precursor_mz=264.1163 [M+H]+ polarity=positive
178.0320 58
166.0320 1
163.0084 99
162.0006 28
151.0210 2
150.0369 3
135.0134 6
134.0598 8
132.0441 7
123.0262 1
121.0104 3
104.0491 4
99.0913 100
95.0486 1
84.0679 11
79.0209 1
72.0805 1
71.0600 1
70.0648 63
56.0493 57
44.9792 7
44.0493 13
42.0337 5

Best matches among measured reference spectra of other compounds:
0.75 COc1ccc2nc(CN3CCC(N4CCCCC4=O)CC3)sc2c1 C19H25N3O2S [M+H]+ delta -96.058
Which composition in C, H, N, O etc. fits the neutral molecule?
C13H17N3OS
Compound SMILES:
COc1ccc2nc(CN3CCNCC3)sc2c1
Instrument:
Orbitrap ID-X
Which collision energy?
60% (normalized)
